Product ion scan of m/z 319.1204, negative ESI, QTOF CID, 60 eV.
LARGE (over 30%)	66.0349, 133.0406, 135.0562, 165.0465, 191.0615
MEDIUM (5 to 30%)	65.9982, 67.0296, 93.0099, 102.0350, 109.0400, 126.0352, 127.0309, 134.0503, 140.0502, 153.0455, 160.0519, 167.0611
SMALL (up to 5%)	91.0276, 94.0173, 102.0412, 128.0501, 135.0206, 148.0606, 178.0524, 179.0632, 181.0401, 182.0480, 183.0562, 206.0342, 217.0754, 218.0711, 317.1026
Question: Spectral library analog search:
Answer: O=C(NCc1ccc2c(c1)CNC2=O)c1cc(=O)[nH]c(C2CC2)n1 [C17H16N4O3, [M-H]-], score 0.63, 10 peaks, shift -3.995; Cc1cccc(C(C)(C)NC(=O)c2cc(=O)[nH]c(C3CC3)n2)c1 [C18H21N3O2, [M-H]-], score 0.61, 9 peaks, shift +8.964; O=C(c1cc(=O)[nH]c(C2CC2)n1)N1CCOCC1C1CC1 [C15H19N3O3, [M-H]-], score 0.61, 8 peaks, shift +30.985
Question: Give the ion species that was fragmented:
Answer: [M-H]-
Question: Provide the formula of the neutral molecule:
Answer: C18H16N4O2
Question: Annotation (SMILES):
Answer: N#Cc1cccc(C2(NC(=O)c3cc(=O)[nH]c(C4CC4)n3)CC2)c1
